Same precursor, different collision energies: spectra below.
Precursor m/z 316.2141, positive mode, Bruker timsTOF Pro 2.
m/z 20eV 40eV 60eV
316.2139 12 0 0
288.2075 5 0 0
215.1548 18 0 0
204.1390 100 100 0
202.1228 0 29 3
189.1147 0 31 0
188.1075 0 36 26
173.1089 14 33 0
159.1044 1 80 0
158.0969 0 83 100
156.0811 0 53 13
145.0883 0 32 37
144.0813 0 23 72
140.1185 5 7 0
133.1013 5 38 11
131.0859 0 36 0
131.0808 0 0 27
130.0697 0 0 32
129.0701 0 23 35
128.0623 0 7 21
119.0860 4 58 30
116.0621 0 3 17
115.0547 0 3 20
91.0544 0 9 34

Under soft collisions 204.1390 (C13H18NO+) leads; under hard collisions 158.0969 (C11H12N+) leads.
What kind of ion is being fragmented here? [M+H]+
Deduce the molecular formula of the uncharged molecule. C17H25N5O
Proposed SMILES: CCCn1nnnc1CN1CCOC(c2ccc(C)cc2C)C1
